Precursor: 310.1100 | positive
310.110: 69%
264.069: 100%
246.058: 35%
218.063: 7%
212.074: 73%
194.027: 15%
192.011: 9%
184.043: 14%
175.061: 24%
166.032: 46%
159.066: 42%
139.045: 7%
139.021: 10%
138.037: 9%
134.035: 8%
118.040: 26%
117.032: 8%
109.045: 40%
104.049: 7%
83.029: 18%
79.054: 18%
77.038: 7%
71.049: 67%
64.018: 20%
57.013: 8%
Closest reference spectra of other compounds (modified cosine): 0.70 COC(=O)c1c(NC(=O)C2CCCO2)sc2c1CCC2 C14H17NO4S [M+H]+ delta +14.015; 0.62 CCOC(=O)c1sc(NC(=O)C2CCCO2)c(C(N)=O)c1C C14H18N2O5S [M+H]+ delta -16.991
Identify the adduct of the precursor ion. [M+H]+
Which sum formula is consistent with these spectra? C15H19NO4S
Which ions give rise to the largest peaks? 264.069 C13H14NO3S+; 246.058 C13H12NO2S+; 212.074 C10H14NO2S+; 166.032 C8H8NOS+; 71.049 C4H7O+
Best-matching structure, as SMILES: CCOC(=O)c1c(NC(=O)C2CCCO2)sc2c1CCC2
What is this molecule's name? ethyl 2-(oxolane-2-carbonylamino)-5,6-dihydro-4H-cyclopenta[b]thiophene-3-carboxylate
MS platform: Orbitrap ID-X, MSn scans merged into one pseudo-MS2
Collision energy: NCE 20/30/40/60 merged
